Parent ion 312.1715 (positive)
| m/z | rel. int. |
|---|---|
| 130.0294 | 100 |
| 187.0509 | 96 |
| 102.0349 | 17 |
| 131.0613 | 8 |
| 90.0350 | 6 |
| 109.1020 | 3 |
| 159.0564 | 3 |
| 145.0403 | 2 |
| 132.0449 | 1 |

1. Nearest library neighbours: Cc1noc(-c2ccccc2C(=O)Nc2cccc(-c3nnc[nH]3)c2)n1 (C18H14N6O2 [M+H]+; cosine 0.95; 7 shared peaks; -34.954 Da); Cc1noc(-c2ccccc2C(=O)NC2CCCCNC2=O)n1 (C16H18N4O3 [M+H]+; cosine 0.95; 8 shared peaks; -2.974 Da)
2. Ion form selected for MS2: [M+H]+
3. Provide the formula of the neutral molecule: C18H21N3O2
4. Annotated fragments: 187.0509 C10H7N2O2+; 130.0294 C8H4NO+; 102.0349 C7H4N+
5. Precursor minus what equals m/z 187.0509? C8H15N
6. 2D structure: Cc1noc(-c2ccccc2C(=O)NC2CC23CCCCC3)n1
7. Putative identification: 2-(3-methyl-1,2,4-oxadiazol-5-yl)-N-{spiro[2.5]octan-1-yl}benzamide
8. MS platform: Bruker timsTOF Pro 2
9. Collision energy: 40 eV
10. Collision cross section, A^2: 176.6
